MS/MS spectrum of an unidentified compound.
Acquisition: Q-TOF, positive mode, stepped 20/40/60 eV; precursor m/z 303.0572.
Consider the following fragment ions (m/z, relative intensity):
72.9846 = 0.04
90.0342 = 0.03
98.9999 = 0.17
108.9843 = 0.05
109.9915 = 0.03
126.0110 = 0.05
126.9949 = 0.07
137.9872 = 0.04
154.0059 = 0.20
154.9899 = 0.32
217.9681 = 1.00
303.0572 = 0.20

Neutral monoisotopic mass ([M+H]+): 303.0572 - 1.0073 = 302.0499 Da
Note: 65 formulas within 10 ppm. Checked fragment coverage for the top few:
C12H13Cl2FN4 -0.7 ppm, 100%
C12H15ClN2O3S +2.4 ppm, 100%
C10H14N4O3S2 -2.7 ppm, 100%
Same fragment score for C12H15ClN2O3S and C12H13Cl2FN4; reported formula C12H15ClN2O3S (error +2.4 ppm, RDBE 6).
Assigned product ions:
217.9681 C7H5ClNO3S+, loss of C5H11N
137.9872 C7H3ClO+, loss of C5H13N2O2S
108.9843 C6H2Cl+, loss of C6H14N2O3S
ID: C=C(C)CN(C)C(=O)c1ccc(S(N)(=O)=O)cc1Cl  FORMULA: C12H15ClN2O3S
Be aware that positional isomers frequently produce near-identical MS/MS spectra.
